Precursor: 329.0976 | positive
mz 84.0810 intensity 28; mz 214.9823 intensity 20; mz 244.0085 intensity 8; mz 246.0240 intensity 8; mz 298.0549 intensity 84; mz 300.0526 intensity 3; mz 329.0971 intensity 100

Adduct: [M+H]+
Formula: C13H21BrN4O
Neutral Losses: CH5N (methylamine) to 298.0549
Diagnostic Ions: 84.0810 = tetrahydropyridinium (piperidine type)
Rdbe: 5
Smiles: CNC1CCCN(C(=O)c2[nH]nc(C(C)C)c2Br)C1
Instrument: Bruker timsTOF Pro 2
Collision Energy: 20 eV
Ccs: 170.0
